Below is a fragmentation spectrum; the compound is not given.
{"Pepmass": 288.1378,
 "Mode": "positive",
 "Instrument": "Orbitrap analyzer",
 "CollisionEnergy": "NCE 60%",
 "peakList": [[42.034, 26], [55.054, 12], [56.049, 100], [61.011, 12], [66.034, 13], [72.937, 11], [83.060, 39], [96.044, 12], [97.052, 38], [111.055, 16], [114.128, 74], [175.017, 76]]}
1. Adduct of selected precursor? [M+H]+
2. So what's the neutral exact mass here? 287.1304
3. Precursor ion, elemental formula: C12H22N3O3S+
4. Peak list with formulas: 175.017 C5H7N2O3S+, 114.128 C7H16N+, 97.052 C5H7NO+, 83.060 C4H7N2+, 56.049 C3H6N+
5. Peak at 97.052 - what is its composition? C5H7NO+
6. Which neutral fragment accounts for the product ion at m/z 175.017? C7H15N
7. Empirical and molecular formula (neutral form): C12H21N3O3S
8. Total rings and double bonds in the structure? 4
9. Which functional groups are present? sulfonamide; piperidine
10. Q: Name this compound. 4-ethyl-N-[(4-methyl-1,3-oxazol-5-yl)methyl]piperidine-1-sulfonamide
11. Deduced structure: CCC1CCN(S(=O)(=O)NCc2ocnc2C)CC1
